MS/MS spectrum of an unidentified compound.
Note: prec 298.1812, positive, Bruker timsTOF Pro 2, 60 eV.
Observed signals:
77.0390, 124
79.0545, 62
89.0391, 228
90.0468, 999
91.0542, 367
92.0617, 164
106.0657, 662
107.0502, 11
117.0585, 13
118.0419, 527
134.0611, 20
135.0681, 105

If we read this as [M+H]+, the neutral should be 298.1812 - 1.0073 = 297.1739 Da.
17 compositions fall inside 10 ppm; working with C19H23NO2 (+3.5 ppm; RDBE 9).
Consistent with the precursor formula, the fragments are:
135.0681 C8H9NO+, loss of C11H15O
118.0419 C8H6O+, loss of C11H18NO
106.0657 C7H8N+, loss of C12H16O2
92.0617 C7H8+, loss of C12H16NO2
91.0542 C7H7+, loss of C12H17NO2; benzyl/tropylium
90.0468 C7H6+, loss of C12H18NO2
89.0391 C7H5+, loss of C12H19NO2
79.0545 C6H7+, loss of C13H17NO2
77.0390 C6H5+, loss of C13H19NO2; phenyl
Matched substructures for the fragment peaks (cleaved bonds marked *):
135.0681 *Cc1ccc(C(=O)N*)cc1
118.0419 *Cc1ccc(C(*)=O)cc1
92.0617 *Cc1ccc(*)cc1
91.0542 *Cc1ccc(*)cc1
The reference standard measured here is N-(3-methylbutan-2-yl)-4-(phenoxymethyl)benzamide, C19H23NO2, CC(C)C(C)NC(=O)c1ccc(COc2ccccc2)cc1.
